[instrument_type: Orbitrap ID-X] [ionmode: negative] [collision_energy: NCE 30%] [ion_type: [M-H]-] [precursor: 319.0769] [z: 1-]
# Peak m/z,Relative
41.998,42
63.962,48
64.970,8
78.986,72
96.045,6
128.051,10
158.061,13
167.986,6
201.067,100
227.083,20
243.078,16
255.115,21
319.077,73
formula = C15H16N2O4S
smiles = COc1ccc2nccc(C(=O)NC3CCS(=O)(=O)C3)c2c1
